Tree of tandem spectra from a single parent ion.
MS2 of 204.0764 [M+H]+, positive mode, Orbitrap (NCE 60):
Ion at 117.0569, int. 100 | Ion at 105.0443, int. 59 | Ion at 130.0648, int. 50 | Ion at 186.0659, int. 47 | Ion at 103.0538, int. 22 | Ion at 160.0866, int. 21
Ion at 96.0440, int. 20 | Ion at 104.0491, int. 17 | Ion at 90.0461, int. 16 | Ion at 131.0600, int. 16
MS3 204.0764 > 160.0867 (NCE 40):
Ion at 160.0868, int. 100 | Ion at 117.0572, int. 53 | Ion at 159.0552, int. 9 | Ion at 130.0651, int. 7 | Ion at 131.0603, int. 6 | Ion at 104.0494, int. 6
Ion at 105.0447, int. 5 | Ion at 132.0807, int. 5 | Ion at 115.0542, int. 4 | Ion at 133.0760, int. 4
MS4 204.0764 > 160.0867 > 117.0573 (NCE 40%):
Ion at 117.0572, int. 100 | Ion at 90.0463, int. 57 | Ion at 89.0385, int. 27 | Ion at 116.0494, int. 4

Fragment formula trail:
C10H10N3O2+ -(CO2)-> C9H10N3+ -(CH3N2)-> C8H7N+
formula	C10H9N3O2
smiles	Cn1cc(C(=O)O)c(-c2cccnc2)n1
